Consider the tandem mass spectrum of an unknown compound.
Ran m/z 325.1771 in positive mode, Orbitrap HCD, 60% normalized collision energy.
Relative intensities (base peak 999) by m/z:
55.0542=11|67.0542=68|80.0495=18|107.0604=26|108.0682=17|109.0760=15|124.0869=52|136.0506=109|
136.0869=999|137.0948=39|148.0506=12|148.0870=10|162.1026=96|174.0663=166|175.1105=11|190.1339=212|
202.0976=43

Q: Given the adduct [M+H]+, what is the neutral mass? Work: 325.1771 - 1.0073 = 324.1698 Da.
Against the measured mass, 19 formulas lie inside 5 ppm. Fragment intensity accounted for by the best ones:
C17H20N6O -0.1 ppm, 100%
C9H22ClFN10 -1.0 ppm, 41%
C14H21FN6O2 -3.6 ppm, 100%
C12H20F4N6 +3.9 ppm, 66%
C16H24F4O2 -4.4 ppm, 15%
Rather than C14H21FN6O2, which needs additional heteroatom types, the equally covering C17H20N6O is selected (-0.1 ppm, RDBE 11).
Reading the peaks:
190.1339 C11H16N3+, loss of C6H5N3O
174.0663 C9H8N3O+, loss of C8H13N3
162.1026 C9H12N3+, loss of C8H9N3O
136.0869 C7H10N3+, loss of C10H11N3O
136.0506 C6H6N3O+, loss of C11H15N3
124.0869 C6H10N3+, loss of C11H11N3O
67.0542 C5H7+, loss of C12H14N6O
Rough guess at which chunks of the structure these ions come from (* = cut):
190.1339 *C1CCN(c2cc(CC)ncn2)CC1
136.0506 *n1c(=O)[nH]c2cccnc21
124.0869 *N(*)c1cc(CC)ncn1
Confirmed: CCc1cc(N2CCC(n3c(=O)[nH]c4cccnc43)CC2)ncn1 (C17H20N6O).
